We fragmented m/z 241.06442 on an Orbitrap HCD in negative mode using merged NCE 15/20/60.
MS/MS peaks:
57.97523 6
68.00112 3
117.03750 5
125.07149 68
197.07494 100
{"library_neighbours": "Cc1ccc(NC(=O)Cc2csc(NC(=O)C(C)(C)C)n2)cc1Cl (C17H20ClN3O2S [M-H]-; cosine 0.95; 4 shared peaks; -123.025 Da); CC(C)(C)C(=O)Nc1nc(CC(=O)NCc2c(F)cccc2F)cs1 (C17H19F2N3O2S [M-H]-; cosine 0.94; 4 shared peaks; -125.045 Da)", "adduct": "[M-H]-", "neutral_mass": "242.0725", "formula": "C10H14N2O3S", "rdbe": "5", "smiles": "CC(C)(C)C(=O)Nc1nc(CC(=O)O)cs1"}
